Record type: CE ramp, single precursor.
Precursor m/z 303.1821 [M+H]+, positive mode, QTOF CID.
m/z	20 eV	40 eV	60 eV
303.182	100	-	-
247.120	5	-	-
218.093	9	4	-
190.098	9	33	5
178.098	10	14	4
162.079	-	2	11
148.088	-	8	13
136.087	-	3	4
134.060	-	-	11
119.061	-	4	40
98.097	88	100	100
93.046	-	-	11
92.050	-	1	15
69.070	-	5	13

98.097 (C6H12N+) becomes the base peak at high energy, while 303.182 (C16H23N4O2+) holds that role at low energy.
{"fragments": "190.098 C10H12N3O+, 178.098 C9H12N3O+, 162.079 C9H10N2O+, 148.088 C8H10N3+, 119.061 C7H7N2+, 98.097 C6H12N+, 92.050 C6H6N+, 69.070 C5H9+", "formula": "C16H22N4O2", "smiles": "C1(C)(C)CN(CC(=O)Nc2[nH]nc(-c3ccc(C)o3)c2C)C1", "name": "2-(3,3-dimethylazetidin-1-yl)-N-[4-methyl-3-(5-methylfuran-2-yl)-1H-pyrazol-5-yl]acetamide"}
